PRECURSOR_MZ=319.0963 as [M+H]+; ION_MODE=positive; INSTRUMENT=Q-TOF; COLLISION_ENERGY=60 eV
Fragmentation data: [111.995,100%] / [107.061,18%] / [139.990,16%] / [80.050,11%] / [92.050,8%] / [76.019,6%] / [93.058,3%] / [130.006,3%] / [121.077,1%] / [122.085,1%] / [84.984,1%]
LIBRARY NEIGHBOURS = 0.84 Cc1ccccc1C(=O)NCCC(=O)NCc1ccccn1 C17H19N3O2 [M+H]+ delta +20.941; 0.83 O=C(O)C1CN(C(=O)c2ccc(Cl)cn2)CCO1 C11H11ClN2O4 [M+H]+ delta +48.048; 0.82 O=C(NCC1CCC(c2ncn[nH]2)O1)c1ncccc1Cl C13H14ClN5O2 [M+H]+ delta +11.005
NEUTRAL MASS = 318.0884
CANDIDATE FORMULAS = C11H24FO3PS2 (+0.5 ppm), C7H17Cl2FN8O (+1.2 ppm), C15H15ClN4O2 (+2.1 ppm), C13H11FN6O3 (+4.3 ppm), C18H11FN4O (-8.4 ppm); 75 CHNOPSFCl formulas within 10 ppm
FORMULA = C15H15ClN4O2
FRAGMENTS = 139.990 C6H3ClNO+; 111.995 C5H3ClN+; 107.061 C6H7N2+; 93.058 C6H7N+; 92.050 C6H6N+; 80.050 C5H6N+; 76.019 C5H2N+
SMILES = CN(Cc1ccncc1)C(=O)CNC(=O)c1ccc(Cl)cn1
